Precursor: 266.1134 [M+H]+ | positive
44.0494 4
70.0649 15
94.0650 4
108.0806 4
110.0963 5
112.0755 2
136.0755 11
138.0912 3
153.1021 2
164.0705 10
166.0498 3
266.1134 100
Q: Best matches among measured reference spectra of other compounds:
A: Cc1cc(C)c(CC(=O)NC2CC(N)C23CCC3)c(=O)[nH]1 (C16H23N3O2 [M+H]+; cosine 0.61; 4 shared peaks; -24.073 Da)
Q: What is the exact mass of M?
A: 265.1063
Q: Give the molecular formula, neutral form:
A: C12H15N3O4
Q: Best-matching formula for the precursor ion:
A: C12H16N3O4+
Q: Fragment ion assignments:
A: 164.0705 C9H10NO2+, 136.0755 C8H10NO+, 70.0649 C4H8N+
Q: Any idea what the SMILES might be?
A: CN1CCC2(CC1)C1C(=O)NC(=O)C2C(=O)NC1=O
Q: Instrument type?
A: Orbitrap ID-X, MSn scans merged into one pseudo-MS2
Q: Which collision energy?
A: stepped or merged NCE 20/40/60
